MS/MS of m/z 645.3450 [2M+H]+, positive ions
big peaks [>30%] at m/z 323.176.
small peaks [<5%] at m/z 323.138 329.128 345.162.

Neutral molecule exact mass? 322.1681. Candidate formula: C20H22N2O2. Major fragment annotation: 323.176 C20H23N2O2+. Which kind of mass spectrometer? Bruker timsTOF Pro 2. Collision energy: 20 eV. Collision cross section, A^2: 252.1.
